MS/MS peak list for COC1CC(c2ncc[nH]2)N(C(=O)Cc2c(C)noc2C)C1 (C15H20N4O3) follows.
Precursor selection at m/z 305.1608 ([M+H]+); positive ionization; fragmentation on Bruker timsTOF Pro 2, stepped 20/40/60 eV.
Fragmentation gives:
- high (over 30%): 119.0612 [C7H7N2+], 305.1611 [C15H21N4O3+]
- mid (5 to 30%): 68.0498 [C4H6N+], 69.0451 [C3H5N2+], 74.0603 [C3H8NO+], 78.0341 [C5H4N+], 95.0612 [C5H7N2+], 100.0761 [C5H10NO+], 110.0609 [C6H8NO+], 211.1088 [C10H15N2O3+]
- low (up to 5%): 168.1140 [C8H14N3O+]
